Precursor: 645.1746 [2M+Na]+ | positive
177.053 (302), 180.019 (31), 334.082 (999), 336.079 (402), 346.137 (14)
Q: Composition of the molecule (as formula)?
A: C15H18ClNO4
Q: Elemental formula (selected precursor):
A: C30H36Cl2N2NaO8+
Q: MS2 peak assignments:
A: 180.019 C7H8ClNNaO+, 177.053 C8H10NaO3+
Q: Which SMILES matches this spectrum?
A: COc1ccc(Cl)cc1NC(=O)CC1(C(=O)O)CCCC1
Q: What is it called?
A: 1-{[(5-chloro-2-methoxyphenyl)carbamoyl]methyl}cyclopentane-1-carboxylic acid
Q: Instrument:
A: Bruker timsTOF Pro 2
Q: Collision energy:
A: 40 eV
Q: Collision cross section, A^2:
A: 239.3
